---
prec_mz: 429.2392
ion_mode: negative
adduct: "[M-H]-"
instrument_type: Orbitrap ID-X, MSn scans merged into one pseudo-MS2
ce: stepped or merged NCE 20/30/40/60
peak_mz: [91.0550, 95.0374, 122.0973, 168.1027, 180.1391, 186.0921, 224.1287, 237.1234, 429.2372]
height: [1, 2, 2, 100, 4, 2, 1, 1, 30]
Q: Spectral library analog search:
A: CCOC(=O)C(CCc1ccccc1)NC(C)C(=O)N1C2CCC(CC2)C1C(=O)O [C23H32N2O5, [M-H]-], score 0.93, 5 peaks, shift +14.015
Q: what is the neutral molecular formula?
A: C24H34N2O5
Q: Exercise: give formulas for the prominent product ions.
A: 180.1391 C11H18NO-; 168.1027 C9H14NO2-
Q: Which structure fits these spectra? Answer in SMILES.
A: CCOC(=O)C(CCc1ccccc1)NC(C)C(=O)N1C(C(=O)O)CC2CCCCC21
Q: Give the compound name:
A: trandolapril
